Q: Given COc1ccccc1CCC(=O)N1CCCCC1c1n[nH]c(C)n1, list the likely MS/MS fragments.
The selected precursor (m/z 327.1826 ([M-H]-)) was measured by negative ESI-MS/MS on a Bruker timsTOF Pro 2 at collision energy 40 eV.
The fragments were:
[82.0394, 19]
[119.0486, 10]
[146.0629, 21]
[147.0455, 21]
[148.0885, 9]
[163.0976, 8]
[165.1150, 100]
